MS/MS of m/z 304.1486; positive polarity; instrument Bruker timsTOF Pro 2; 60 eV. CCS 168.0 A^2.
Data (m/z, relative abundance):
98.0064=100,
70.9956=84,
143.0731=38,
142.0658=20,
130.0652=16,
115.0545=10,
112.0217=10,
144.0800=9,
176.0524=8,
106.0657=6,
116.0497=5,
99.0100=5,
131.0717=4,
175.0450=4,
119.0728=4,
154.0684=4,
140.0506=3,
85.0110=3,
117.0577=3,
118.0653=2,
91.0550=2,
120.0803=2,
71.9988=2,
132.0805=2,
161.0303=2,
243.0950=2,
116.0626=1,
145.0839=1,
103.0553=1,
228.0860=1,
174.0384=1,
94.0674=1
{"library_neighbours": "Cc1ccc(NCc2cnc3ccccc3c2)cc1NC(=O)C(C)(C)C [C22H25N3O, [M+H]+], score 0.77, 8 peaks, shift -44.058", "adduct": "[M+H]+", "formula": "C16H21N3OS", "fragments": "130.0652 C9H8N+, 106.0657 C7H8N+, 98.0064 C4H4NS+", "rdbe": "8", "smiles": "CC(C)(C)c1nc(CNc2ccc(CC(N)=O)cc2)cs1"}
